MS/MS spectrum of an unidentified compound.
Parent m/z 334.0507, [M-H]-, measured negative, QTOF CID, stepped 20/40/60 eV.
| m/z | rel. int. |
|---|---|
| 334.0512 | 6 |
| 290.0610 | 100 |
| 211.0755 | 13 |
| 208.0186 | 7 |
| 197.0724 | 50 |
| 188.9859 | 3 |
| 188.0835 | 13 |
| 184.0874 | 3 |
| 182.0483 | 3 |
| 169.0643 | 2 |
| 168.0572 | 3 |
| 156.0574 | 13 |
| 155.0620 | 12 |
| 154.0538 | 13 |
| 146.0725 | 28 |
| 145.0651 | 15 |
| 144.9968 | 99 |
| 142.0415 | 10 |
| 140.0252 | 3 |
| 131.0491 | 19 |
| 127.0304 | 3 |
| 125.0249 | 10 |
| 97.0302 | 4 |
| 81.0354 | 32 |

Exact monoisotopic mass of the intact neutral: 335.0576. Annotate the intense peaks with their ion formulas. 290.0610 C13H12N3O3S-; 146.0725 C8H8N3-; 144.9968 C5H5O3S-; 125.0249 C6H5O3-; 81.0354 C5H5O-. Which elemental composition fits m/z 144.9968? C5H5O3S-. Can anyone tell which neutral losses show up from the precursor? CO2 (carbon dioxide) to 290.0610. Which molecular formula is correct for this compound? C14H13N3O5S. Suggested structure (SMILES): N(c1cc(C#N)ccc1NC)S(=O)(=O)c1cc(C(=O)O)oc1C.
